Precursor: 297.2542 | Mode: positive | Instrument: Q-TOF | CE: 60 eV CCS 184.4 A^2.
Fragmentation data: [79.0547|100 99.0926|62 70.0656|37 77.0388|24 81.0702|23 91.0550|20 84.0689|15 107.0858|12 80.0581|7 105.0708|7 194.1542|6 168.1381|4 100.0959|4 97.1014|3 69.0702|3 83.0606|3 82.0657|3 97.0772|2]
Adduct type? [M+H]+
Suggest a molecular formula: C17H32N2O2
What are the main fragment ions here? 107.0858 C8H11+, 99.0926 C5H11N2+, 91.0550 C7H7+, 84.0689 C4H8N2+, 81.0702 C6H9+, 79.0547 C6H7+, 77.0388 C6H5+, 70.0656 C4H8N+
Canonical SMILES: C1CCC(CCC(=O)N2CCN(CCC(C)(C)O)CC2)C1
